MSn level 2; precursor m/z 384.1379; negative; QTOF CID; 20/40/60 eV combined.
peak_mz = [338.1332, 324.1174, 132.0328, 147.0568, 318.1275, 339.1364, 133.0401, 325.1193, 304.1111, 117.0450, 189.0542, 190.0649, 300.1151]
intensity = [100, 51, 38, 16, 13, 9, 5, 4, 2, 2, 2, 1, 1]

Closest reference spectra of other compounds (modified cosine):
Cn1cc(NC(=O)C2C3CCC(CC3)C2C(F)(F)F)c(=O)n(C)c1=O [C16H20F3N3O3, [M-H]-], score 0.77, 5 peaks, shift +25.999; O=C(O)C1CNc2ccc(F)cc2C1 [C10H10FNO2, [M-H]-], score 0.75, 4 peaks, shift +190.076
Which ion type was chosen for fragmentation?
[M+HCOO]-
So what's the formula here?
C16H19F2N3O3
Which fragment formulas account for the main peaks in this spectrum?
338.1332 C16H18F2N3O3-; 324.1174 C15H16F2N3O3-; 132.0328 C7H4N2O-
Groups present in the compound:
amide, alcohol, methoxy, pyridine, pyrazole
Molecule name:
N-[(4,4-difluoro-1-hydroxycyclohexyl)methyl]-4-methoxypyrazolo[1,5-a]pyridine-3-carboxamide
Structure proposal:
COc1cccn2ncc(C(=O)NCC3(O)CCC(F)(F)CC3)c12
